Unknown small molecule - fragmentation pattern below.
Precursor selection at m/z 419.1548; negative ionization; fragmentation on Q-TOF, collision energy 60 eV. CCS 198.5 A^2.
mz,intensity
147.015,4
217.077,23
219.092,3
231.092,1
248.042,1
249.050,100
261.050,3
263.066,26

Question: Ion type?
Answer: [M-H]-
Question: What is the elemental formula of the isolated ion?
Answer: C23H23N4O2S-
Question: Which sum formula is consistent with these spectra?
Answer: C23H24N4O2S
Question: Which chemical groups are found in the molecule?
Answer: amide, thioether, benzene ring, piperidine, imidazole
Question: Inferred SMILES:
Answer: c1(-c2ccccc2)nc(SCC(=O)N2CCC(C(N)=O)CC2)[nH]c1-c1ccccc1
